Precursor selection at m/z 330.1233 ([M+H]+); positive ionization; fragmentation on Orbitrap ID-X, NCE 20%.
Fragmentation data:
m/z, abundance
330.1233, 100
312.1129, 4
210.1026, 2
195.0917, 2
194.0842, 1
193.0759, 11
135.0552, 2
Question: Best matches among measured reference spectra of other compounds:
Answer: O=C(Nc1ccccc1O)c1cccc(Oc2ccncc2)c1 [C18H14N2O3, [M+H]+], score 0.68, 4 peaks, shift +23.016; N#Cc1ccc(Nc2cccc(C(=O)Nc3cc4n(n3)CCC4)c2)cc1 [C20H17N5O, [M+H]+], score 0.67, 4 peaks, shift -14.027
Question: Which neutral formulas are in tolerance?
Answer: C10H13F2N9O2 (0.0 ppm), C20H15N3O2 (-1.2 ppm), C15H16ClN7 (+1.4 ppm), C11H21ClFN3O5 (+2.0 ppm); 30 CHNOPSFCl formulas within 5 ppm
Question: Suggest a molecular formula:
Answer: C20H15N3O2
Question: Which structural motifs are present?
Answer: amide, phenol, benzene ring, pyridine
Question: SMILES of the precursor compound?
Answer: O=C(NNc1c2ccccc2nc2ccccc12)c1ccc(O)cc1
